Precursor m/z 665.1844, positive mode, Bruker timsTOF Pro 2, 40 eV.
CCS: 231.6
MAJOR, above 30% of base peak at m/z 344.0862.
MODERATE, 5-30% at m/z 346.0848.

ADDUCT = [2M+Na]+
FORMULA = C15H19N3OS2
